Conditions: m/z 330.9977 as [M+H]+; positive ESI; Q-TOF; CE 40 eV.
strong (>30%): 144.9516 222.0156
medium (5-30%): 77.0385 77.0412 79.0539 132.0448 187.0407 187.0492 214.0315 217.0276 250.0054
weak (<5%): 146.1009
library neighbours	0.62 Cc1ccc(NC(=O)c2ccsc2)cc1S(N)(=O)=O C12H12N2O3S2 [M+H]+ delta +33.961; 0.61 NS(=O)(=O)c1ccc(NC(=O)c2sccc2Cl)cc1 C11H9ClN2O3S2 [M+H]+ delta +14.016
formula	C12H11ClN2O3S2
fragments	222.0156 C11H9ClNS+; 144.9516 C5H2ClOS+; 132.0448 C8H6NO+
diagnostic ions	77.0385 = phenyl
rdbe	8
smiles	Cc1ccc(NC(=O)c2sccc2Cl)cc1S(N)(=O)=O
